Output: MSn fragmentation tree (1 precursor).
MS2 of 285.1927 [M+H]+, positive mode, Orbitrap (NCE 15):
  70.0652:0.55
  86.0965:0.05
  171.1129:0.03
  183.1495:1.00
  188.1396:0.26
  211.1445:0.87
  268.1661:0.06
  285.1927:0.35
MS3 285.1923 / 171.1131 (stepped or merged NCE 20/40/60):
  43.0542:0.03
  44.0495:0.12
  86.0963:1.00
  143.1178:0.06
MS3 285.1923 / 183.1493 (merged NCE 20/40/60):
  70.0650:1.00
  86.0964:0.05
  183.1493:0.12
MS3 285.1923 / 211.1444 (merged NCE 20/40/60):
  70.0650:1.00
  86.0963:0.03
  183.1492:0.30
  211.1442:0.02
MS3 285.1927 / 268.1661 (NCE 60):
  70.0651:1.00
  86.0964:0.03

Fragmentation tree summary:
C13H25N4O3+, minus C5H10N2O gives C8H15N2O2+
C13H25N4O3+, minus C3H6N2O2 gives C10H19N2O+
C13H25N4O3+, minus C2H6N2O gives C11H19N2O2+
C13H25N4O3+, minus H3N gives C13H22N3O3+
Question: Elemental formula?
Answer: C13H24N4O3
Question: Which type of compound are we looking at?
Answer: Amino acids, peptides, and analogues
Question: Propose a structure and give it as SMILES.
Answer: CC(C)CC(NC(=O)C1CCCN1)C(=O)NCC(N)=O
Question: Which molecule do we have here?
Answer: Melanostatin
